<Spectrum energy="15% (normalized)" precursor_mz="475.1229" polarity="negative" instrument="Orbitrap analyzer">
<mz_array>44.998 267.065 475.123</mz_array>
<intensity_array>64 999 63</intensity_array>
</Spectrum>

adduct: [M+HCOO]-
formula: C22H22O9
fragments: 267.065 C16H11O4-, 44.998 CHO2-
rdbe: 12
np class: Shikimates and Phenylpropanoids > Isoflavonoids > Isoflavones
smiles: COc1ccc(-c2coc3cc(OC4OC(CO)C(O)C(O)C4O)ccc3c2=O)cc1
name: Ononin
main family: Fabaceae
